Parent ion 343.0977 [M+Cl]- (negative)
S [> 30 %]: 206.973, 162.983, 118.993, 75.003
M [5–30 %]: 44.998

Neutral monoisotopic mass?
308.1285
Which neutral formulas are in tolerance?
C14H17FN4O3 (-0.6 ppm), C11H21ClF4N2O (+1.4 ppm), C10H21F4N2O2P (+2.0 ppm); 18 CHNOPSFCl formulas within 5 ppm
Best-fit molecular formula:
C14H17FN4O3
Propose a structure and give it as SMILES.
NCC1CN(C(=O)NCc2noc3ccc(F)cc23)CCO1
Which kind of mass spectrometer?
Orbitrap ID-X, MSn scans merged into one pseudo-MS2
Energy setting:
merged NCE 15/20/40/60
